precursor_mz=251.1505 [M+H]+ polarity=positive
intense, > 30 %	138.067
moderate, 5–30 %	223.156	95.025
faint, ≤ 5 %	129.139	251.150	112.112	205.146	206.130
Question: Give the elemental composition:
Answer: C12H18N4O2
Question: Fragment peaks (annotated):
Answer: 223.156 C11H19N4O+, 138.067 C6H8N3O+, 129.139 C7H17N2+, 95.025 C4H3N2O+
Question: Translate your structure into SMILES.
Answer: CC(C)CC1C(=O)NCCN1C(=O)c1cn[nH]c1
Question: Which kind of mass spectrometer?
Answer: Bruker timsTOF Pro 2
Question: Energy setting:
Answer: 20 eV
Question: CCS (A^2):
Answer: 159.3
